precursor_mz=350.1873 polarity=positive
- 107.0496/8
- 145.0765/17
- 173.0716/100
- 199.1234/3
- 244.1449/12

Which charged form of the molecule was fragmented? [M+H]+. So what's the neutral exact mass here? 349.1790. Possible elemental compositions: C18H24FN3O3 (-0.4 ppm), C21H23N3O2 (+2.9 ppm), C13H24F5N3O2 (+3.3 ppm), C15H25F2N3O4 (-3.7 ppm); 38 CHNOPSFCl formulas within 10 ppm. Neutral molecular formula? C21H23N3O2. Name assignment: 2-[(2,2-dimethyl-2,3,4,5-tetrahydro-1,4-benzoxazepin-4-yl)methyl]-9-methyl-4H-pyrido[1,2-a]pyrimidin-4-one. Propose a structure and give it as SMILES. Cc1cccn2c(=O)cc(CN3Cc4ccccc4OC(C)(C)C3)nc12. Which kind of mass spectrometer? Bruker timsTOF Pro 2. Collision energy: 40 eV. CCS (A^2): 180.8.
